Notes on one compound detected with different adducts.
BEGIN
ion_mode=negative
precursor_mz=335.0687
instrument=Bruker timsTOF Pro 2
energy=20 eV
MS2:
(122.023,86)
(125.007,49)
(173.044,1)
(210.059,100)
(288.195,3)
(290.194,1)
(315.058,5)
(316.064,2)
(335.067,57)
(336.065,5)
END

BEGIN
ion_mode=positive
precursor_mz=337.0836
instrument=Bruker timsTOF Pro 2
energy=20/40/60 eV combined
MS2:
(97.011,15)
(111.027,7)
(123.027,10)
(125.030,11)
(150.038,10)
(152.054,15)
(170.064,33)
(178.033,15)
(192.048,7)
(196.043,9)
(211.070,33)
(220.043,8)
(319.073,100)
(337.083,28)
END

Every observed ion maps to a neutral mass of 336.0760 from 335.0687 as [M-H]-, 336.0763 from 337.0836 as [M+H]+.
Q: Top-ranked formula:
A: C13H15F3N2O3S
Q: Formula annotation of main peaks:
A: from the [M-H]- precursor, 315.058 C13H13F2N2O3S-, 125.007 C6H5OS-, 122.023 C4H3F3N-
Q: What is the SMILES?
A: O=C(CC(=O)N1CCOC(c2cccs2)C1)NCC(F)(F)F
